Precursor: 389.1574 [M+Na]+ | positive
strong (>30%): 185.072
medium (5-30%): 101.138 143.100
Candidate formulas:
C17H26ClF3N2O (-1.1 ppm), C20H30O2S2 (-1.5 ppm), C20H22N4O3 (-2.8 ppm), C13H28ClN6O2P (-4.9 ppm), C10H20F6N8 (-9.1 ppm); 66 CHNOPSFCl formulas within 10 ppm
Identify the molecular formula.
C20H22N4O3
Which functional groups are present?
amide; benzene ring; pyridine; morpholine
2D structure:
Cc1cc(C(=O)N2CCOCC2c2noc(C(C)C)n2)c2ccccc2n1
Instrument:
Bruker timsTOF Pro 2
Which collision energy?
40 eV
Collision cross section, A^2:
217.8
